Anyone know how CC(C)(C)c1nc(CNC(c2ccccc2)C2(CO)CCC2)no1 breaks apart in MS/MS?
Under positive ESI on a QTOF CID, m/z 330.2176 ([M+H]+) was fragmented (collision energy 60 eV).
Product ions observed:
mass  Abundance  ion
91.0542  100  C7H7+
128.0622  26  C10H8+
129.0702  23  C10H9+
115.0545  15  C9H7+
141.0702  13  C11H9+
142.0777  13  C11H10+
77.0385  9  C6H5+
127.0548  7  C10H7+
79.0543  6  C6H7+
117.0695  4  C9H9+
65.0387  3  C5H5+
Ion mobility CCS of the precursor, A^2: 184.8
